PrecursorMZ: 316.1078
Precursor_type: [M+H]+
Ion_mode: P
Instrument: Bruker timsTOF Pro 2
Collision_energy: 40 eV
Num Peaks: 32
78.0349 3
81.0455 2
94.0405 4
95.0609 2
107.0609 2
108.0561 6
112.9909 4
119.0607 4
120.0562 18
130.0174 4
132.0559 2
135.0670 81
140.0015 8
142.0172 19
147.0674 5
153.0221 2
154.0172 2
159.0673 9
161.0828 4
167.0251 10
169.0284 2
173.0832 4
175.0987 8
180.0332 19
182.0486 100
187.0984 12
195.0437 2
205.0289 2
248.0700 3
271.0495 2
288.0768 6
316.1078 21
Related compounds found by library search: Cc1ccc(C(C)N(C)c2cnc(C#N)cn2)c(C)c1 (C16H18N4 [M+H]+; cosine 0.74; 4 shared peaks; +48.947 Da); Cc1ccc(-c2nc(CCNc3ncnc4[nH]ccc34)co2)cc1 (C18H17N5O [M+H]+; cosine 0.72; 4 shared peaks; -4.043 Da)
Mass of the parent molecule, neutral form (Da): 315.0999
Which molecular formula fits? C14H14ClN7
Report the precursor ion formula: C14H15ClN7+
Which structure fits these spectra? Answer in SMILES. Clc1cnc(N2CCC(Nc3ccc4nccn4n3)C2)nc1
